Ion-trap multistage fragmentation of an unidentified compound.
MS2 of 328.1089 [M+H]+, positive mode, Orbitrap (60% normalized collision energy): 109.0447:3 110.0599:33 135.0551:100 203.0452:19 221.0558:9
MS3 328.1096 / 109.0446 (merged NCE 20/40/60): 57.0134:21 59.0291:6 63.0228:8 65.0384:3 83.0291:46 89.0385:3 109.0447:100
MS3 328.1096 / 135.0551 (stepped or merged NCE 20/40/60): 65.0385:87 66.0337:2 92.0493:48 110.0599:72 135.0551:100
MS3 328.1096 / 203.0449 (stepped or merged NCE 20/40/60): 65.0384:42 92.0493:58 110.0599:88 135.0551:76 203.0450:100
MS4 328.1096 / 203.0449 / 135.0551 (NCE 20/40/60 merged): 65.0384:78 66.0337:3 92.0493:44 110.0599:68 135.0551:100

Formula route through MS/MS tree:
C17H15FN3O3+, minus C10H9N3O3 gives C7H6F+
C17H15FN3O3+, minus C10H8FNO2 gives C7H7N2O+
C17H15FN3O3+, minus C7H8FN gives C10H7N2O3+, minus C3O2 gives C7H7N2O+
Identify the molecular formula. C17H14FN3O3
Structure, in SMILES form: Cc1cccn2c(=O)c(C(=O)NCc3ccc(F)cc3)c(O)nc12
